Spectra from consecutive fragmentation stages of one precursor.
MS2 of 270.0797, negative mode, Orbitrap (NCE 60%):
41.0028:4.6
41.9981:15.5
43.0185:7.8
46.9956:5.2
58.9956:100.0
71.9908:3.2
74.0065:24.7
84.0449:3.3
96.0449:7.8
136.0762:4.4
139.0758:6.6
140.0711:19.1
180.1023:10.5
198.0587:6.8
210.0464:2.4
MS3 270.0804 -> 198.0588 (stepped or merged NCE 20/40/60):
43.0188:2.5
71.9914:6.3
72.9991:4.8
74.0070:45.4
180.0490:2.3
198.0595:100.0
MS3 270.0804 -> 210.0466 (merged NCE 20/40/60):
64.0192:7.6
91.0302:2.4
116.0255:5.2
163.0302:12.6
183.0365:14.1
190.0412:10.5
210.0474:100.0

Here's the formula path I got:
C12H16NO4S- -(C3H4O2)-> C9H12NO2S-
How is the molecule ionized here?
[M-H]-
Give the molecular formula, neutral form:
C12H17NO4S
Structure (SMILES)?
O=C(O)C1CC(NC(=O)C2CC3CCC2O3)CS1
